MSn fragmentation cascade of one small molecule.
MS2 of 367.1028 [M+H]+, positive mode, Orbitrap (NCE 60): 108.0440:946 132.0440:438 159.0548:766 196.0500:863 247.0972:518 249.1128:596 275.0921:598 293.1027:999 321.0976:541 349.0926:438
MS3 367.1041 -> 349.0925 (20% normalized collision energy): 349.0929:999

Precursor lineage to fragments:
C18H15N4O5+ -(H2O)-> C18H13N4O4+
{"formula": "C18H14N4O5", "name": "5-))2-(4-Carboxyanilino)pyrimidin-4-yl(amino(-2-hydroxybenzoic acid", "smiles": "O=C(O)c1ccc(Nc2nccc(Nc3ccc(O)c(C(=O)O)c3)n2)cc1"}
